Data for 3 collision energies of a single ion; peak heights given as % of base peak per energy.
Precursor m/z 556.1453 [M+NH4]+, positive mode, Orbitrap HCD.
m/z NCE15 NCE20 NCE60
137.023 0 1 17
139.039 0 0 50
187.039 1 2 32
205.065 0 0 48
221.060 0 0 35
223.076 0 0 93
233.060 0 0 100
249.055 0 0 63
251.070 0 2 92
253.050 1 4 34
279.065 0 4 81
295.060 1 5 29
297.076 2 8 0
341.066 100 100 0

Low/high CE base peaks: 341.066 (C18H13O7+) / 233.060 (C16H9O2+).
Fragments	341.066 C18H13O7+, 295.060 C17H11O5+, 279.065 C17H11O4+, 253.050 C15H9O4+, 251.070 C16H11O3+, 249.055 C16H9O3+, 233.060 C16H9O2+, 223.076 C15H11O2+
Formula	C27H22O12
Smiles	O=C(O)C=Cc1ccc(O)c2c1C(C(=O)OC(Cc1ccc(O)c(O)c1)C(=O)O)C(c1ccc(O)c(O)c1)O2
